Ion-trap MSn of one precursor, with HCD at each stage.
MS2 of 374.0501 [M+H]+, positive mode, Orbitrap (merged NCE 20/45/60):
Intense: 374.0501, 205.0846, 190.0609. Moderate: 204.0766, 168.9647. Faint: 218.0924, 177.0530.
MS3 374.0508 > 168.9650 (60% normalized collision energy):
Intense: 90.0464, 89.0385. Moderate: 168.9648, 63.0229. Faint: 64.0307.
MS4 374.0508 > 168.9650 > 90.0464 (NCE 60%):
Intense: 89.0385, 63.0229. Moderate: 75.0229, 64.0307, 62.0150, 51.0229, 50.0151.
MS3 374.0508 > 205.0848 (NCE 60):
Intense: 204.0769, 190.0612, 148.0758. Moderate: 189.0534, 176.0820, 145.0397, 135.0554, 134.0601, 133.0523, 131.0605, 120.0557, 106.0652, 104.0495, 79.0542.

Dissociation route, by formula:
C17H17BrN3O2+ -(C10H11N3O2)-> C7H6Br+ -(Br)-> C7H6+
C17H17BrN3O2+ -(C7H6Br)-> C10H11N3O2+
Give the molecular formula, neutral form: C17H16BrN3O2. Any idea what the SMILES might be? O=c1[nH]n2c(=O)c3c([nH]c2c1Cc1cccc(Br)c1)CCCC3.
